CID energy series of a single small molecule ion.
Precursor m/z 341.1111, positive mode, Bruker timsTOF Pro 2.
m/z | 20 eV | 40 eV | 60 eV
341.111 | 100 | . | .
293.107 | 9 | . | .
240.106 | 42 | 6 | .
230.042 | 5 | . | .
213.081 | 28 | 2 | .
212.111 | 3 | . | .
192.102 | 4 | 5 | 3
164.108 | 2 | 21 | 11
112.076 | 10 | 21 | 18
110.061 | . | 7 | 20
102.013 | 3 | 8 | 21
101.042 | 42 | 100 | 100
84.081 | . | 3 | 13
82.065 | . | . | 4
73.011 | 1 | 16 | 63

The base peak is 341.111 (C14H21N4O2S2+) when the collision energy is low and 101.042 (C5H9S+) when it is high.
1. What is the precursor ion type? [M+H]+
2. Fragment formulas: 240.106 C12H18NO2S+, 213.081 C8H13N4OS+, 164.108 C10H14NO+, 112.076 C6H10NO+, 110.061 C6H8NO+, 102.013 C2H4N3S+, 101.042 C5H9S+, 84.081 C5H10N+
3. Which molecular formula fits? C14H20N4O2S2
4. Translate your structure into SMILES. CSC1(C(=O)N2CCC(C(=O)Nc3nncs3)CC2)CCC1
